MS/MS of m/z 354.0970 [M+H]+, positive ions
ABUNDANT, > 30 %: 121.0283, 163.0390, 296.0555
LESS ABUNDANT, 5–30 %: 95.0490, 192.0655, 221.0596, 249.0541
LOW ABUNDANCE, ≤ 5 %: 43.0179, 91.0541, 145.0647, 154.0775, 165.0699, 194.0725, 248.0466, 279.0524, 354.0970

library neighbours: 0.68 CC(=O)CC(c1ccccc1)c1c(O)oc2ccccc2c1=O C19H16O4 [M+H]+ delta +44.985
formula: C19H15NO6
precursor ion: C19H16NO6+
fragments: 296.0555 C16H10NO5+; 249.0541 C16H9O3+; 192.0655 C10H10NO3+; 163.0390 C9H7O3+; 121.0283 C7H5O2+
class: Coumarins and derivatives / Hydroxycoumarins
smiles: CC(=O)CC(c1ccc([N+](=O)[O-])cc1)c1c(O)c2ccccc2oc1=O
name: Acenocoumarol
instrument: Orbitrap ID-X
collision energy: merged NCE 20/30/60
